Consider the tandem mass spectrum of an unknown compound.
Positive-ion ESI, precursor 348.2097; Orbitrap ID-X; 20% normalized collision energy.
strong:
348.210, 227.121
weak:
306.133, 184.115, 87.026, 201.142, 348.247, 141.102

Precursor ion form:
[M+H]+
Determine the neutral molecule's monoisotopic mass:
347.2031
Composition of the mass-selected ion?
C19H30N3OS+
Which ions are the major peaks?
227.121 C11H19N2OS+
Looking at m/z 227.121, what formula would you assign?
C11H19N2OS+
The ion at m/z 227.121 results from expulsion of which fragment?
C8H11N
Chemical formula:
C19H29N3OS
Calc. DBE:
7
Annotated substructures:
tertiary amine; urea; thioether; benzene ring; piperidine
Structure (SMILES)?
Cc1ccc(NC(=O)NCC2CCN(C3CCSC3)CC2)cc1C
